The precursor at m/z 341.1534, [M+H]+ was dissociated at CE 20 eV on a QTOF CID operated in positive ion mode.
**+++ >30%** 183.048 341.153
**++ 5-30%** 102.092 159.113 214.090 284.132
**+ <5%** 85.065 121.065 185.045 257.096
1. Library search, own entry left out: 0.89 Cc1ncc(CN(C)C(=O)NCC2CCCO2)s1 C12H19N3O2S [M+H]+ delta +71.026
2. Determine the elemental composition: C16H24N2O4S
3. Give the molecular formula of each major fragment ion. 183.048 C9H11O2S+, 159.113 C7H15N2O2+, 102.092 C5H12NO+
4. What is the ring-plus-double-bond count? 6
5. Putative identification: 1-[1-(4-methanesulfonylphenyl)ethyl]-1-methyl-3-[(oxolan-2-yl)methyl]urea
6. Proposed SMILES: CC(c1ccc(S(C)(=O)=O)cc1)N(C)C(=O)NCC1CCCO1
